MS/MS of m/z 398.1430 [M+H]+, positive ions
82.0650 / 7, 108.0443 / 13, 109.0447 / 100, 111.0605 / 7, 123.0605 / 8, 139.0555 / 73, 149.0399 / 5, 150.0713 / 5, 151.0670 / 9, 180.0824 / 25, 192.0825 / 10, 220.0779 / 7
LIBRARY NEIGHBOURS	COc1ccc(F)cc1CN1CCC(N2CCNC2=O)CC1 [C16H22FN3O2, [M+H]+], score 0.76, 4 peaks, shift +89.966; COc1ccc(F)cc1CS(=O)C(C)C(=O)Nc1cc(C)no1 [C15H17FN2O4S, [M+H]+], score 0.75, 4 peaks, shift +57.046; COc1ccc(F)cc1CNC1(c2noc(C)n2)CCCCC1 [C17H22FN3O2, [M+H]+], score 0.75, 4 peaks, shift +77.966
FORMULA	C20H17F2N5O2
RDBE	14
SMILES	n1c(Cc2cccc(F)c2)noc1-c1nnn(CCOc2ccc(F)cc2)c1C
INSTRUMENT	Orbitrap ID-X
COLLISION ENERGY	NCE 30%
